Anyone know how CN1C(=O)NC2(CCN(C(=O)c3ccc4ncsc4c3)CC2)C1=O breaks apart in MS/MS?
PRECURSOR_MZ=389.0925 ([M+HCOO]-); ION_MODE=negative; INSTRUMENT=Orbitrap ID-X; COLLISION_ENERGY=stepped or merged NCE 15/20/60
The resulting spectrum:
strong (>30%): 343.087 [C16H15N4O3S-]
medium (5-30%): 41.998 [CNO-] 134.006 [C7H4NS-] 138.043 [C6H6N2O2-] 203.028 [C10H7N2OS-]
weak (<5%): 177.012 [C8H5N2OS-] 231.023
